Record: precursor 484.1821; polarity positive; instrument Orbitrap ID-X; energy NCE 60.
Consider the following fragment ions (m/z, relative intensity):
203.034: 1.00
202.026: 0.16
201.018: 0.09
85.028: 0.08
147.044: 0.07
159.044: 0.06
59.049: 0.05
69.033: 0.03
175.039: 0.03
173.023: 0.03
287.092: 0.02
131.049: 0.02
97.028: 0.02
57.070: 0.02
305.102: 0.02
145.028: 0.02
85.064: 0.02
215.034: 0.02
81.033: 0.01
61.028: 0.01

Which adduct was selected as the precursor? [M+NH4]+. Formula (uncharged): C22H26O11. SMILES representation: CC(C)(OC1OC(CO)C(O)C(O)C1O)C(O)COc1c2ccoc2cc2oc(=O)ccc12. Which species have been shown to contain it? Prangos pabularia.
